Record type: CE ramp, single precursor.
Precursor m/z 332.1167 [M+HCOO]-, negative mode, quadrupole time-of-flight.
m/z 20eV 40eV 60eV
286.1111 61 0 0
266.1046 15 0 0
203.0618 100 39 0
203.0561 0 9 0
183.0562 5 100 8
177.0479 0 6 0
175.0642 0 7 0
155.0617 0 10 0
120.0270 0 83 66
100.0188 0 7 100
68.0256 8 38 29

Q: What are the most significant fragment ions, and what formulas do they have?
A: 286.1111 C14H13FN5O-, 266.1046 C14H12N5O-, 183.0562 C11H7N2O-, 155.0617 C10H7N2-, 120.0270 C7H3FN-, 100.0188 C7H2N-, 68.0256 C2H2N3-
Q: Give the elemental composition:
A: C14H14FN5O
Q: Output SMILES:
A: N#Cc1ccc(N2CCC(O)(Cn3ccnn3)C2)c(F)c1
